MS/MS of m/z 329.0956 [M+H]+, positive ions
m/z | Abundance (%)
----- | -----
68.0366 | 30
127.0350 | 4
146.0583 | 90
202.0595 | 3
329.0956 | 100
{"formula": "C15H10F2N6O", "precursor_ion": "C15H11F2N6O+", "smiles": "O=c1n(Cc2ccc(F)c(F)c2)nc2c(-n3ccnc3)nccn12", "instrument": "Orbitrap ID-X", "collision_energy": "stepped or merged NCE 20/45/60"}
